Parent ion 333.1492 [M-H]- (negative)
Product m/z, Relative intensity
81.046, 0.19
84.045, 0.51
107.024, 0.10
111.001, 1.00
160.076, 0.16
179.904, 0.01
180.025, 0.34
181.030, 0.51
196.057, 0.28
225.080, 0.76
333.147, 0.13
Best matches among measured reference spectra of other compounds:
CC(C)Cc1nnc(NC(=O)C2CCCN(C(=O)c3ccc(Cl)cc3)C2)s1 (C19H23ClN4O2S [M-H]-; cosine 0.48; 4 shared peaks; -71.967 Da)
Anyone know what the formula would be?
C17H23ClN4O
Assign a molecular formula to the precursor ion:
C17H22ClN4O-
Top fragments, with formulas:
180.025 C9H7ClNO-, 111.001 C6H4Cl-, 84.045 C4H6NO-
Identify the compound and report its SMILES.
O=C(CN(C)Cc1ccnn1CC)NC(C)c1ccc(Cl)cc1
Structure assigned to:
N-[1-(4-chlorophenyl)ethyl]-2-{[(1-ethyl-1H-pyrazol-5-yl)methyl](methyl)amino}acetamide
MS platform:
Bruker timsTOF Pro 2
Collision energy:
40 eV
CCS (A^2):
183.3
